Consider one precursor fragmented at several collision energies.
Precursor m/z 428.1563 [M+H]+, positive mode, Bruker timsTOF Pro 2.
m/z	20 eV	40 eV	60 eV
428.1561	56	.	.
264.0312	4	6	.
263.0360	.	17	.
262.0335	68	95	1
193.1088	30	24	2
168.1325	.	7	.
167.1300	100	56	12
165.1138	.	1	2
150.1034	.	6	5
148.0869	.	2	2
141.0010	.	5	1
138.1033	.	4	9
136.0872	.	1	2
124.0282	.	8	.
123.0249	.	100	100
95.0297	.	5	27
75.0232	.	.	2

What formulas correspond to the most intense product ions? 262.0335 C13H9FNO2S+; 193.1088 C9H13N4O+; 123.0249 C7H4FO+; 95.0297 C6H4F+
Formula: C21H22FN5O2S
Annotated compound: 3-fluoro-N-{4-methyl-5-[3-(5-methyl-1H-1,2,4-triazol-3-yl)piperidine-1-carbonyl]thiophen-2-yl}benzamide
Structure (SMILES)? C1C(c2n[nH]c(C)n2)CCCN1C(=O)c1sc(NC(=O)c2cccc(F)c2)cc1C
